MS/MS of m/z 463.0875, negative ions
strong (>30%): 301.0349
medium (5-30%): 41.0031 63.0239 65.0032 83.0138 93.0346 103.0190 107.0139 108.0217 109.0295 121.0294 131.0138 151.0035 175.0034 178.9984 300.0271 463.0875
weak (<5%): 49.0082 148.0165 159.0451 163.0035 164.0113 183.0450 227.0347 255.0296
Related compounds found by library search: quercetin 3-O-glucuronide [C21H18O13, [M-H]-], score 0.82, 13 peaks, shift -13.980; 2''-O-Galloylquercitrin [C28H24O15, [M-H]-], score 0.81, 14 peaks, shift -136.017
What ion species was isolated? [M-H]-
Predicted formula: C21H20O12
Detected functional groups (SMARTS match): phenol; alcohol; glycoside; benzene ring
Proposed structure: O=c1c(O)c(-c2ccc(O)c(O)c2)oc2cc(OC3OC(CO)C(O)C(O)C3O)cc(O)c12
Best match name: Quercimeritrin
Organism(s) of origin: Salix purpurea, Salix pentandroides, Salix caprea, Punica granatum and others
MS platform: Orbitrap ID-X, MSn scans merged into one pseudo-MS2
Collision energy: merged NCE 20/40/45/60
